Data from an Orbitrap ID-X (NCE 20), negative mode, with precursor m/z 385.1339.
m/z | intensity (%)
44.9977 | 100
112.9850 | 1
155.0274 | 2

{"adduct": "[M+HCOO]-", "candidate_formulas": "C18H20N4OS (-0.3 ppm), C14H25FO6S (+0.3 ppm), C12H19F3N4O4 (-0.4 ppm); 29 CHNOPSFCl formulas within 5 ppm", "formula": "C18H20N4OS", "smiles": "Cn1nccc1-c1ccc(CCNC(=O)NCc2cccs2)cc1", "name": "1-{2-[4-(1-methyl-1H-pyrazol-5-yl)phenyl]ethyl}-3-[(thiophen-2-yl)methyl]urea"}
